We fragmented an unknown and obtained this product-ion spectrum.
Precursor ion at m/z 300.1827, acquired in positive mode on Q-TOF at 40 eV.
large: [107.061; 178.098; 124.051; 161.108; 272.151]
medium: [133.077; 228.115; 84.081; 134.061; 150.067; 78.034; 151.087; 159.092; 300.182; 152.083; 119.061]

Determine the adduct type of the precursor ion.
[M+H]+
Proposed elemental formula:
C16H21N5O
Putative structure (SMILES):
CCOc1cc(N2CCC(CNc3ccccn3)C2)ncn1
